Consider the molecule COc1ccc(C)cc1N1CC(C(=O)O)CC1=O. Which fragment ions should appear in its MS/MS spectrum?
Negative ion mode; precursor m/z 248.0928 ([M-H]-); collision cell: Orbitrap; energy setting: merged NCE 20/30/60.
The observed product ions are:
S over 30%: 99.009 [C4H3O3-]	204.102 [C12H14NO2-]	248.092 [C13H14NO4-] | M 5 to 30%: 121.053 [C7H7NO-]	148.040 [C8H6NO2-]	218.082 [C12H12NO3-]
